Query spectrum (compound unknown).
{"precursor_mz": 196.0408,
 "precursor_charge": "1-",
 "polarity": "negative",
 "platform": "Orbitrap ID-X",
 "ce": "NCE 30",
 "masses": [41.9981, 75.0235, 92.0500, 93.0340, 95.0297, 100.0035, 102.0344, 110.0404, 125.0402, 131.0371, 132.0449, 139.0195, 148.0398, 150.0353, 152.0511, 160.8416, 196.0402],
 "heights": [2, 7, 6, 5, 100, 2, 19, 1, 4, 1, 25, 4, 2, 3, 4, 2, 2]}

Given [M-H]-, one obtains M = 196.0408 + 1.0073 = 197.0481 Da.
5 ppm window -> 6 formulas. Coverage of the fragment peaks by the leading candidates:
C4H9ClFN5O +0.6 ppm, 35%
C12H7NO2 +2.0 ppm, 36%
C7H10F3NS -2.7 ppm, 58%
C6H13Cl2N3 -2.9 ppm, 1%
C9H8FNO3 -3.8 ppm, 99%
The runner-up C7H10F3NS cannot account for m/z 132.0449, which C9H8FNO3 explains as C8H6NO-.
Chosen: C9H8FNO3. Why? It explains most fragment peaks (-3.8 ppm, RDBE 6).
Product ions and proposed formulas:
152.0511 C8H7FNO-, loss of carbon dioxide (CO2)
132.0449 C8H6NO-, loss of CHFO2
125.0402 C7H6FO-, loss of C2HNO2
102.0344 C7H4N-, loss of C2H3FO3
95.0297 C6H4F-, loss of C3H3NO3
92.0500 C6H6N-, loss of C3HFO3
75.0235 C6H3-, loss of C3H4FNO3
Substructures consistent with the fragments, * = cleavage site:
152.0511 *CNC(=O)c1ccccc1F
132.0449 *CNC(=O)c1ccccc1*
125.0402 *C(=O)c1ccccc1F
95.0297 *c1ccccc1F
Verdict: O=C(O)CNC(=O)c1ccccc1F (formula C9H8FNO3).
